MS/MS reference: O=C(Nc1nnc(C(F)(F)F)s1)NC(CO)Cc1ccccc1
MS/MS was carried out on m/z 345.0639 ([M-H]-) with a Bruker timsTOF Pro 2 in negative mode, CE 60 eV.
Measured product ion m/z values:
57.9775	2
68.9962	3
72.9872	37
109.0025	40
112.9685	100
126.9694	6
167.9851	40
